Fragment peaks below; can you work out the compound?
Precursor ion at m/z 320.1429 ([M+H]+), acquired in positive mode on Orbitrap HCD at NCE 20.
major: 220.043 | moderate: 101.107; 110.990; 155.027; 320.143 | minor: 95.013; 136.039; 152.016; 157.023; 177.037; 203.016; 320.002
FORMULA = C16H21N3O2S
SMILES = CN1CCN(C(CNC(=O)c2ccco2)c2ccsc2)CC1
